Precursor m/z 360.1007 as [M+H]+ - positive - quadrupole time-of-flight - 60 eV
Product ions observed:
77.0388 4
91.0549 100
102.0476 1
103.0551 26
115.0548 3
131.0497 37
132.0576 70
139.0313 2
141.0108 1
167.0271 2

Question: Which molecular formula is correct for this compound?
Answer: C19H18ClNO4
Question: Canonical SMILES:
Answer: O=C(O)CN(Cc1ccccc1)C(=O)C1COc2ccc(Cl)cc2C1
